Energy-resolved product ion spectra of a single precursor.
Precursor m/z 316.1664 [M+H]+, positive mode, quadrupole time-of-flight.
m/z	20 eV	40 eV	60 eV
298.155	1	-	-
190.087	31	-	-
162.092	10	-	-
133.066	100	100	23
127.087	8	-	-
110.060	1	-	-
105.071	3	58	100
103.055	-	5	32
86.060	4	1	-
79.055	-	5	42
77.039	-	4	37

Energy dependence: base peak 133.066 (C9H9O+) at low CE -> 105.071 (C8H9+) at high CE.
{"formula": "C17H21N3O3", "smiles": "Cc1cc(C)cc(C(=O)NCC(=O)N(C)c2c(C)noc2C)c1"}
